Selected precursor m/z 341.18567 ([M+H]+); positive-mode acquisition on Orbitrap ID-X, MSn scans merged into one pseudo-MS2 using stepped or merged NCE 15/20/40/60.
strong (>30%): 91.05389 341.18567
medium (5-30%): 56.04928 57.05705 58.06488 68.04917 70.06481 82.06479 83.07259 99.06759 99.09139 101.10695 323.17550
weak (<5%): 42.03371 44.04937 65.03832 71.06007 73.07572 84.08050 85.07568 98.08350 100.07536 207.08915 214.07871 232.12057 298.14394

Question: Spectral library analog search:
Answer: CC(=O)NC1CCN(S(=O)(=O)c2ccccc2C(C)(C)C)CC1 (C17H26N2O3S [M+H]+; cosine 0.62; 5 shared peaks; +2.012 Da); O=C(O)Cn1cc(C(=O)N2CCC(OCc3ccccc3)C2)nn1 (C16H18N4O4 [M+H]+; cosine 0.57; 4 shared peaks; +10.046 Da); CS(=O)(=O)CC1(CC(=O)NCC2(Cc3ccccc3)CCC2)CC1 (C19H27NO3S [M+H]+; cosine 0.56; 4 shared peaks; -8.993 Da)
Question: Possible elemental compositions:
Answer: C10H22F2N8O3 (+0.3 ppm), C20H24N2O3 (-0.9 ppm), C15H25ClN6O (+1.6 ppm); 19 CHNOPSFCl formulas within 5 ppm
Question: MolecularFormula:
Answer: C20H24N2O3
Question: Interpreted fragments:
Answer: 323.17550 C20H23N2O2+; 101.10695 C5H13N2+; 91.05389 C7H7+; 83.07259 C5H9N+; 82.06479 C5H8N+; 70.06481 C4H8N+; 68.04917 C4H6N+; 58.06488 C3H8N+
Question: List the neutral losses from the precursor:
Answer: H2O (water) to 323.17550
Question: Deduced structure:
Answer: O=C(COc1ccc(OCc2ccccc2)cc1)N1CCCNCC1
